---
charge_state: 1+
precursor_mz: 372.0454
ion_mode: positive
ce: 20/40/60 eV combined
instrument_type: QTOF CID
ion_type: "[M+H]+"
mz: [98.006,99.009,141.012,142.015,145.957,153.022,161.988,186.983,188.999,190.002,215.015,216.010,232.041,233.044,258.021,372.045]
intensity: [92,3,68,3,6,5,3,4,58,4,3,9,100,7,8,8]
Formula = C14H15Cl2N5OS
Smiles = O=C(NCc1nccs1)N1CCN(c2ncc(Cl)cc2Cl)CC1
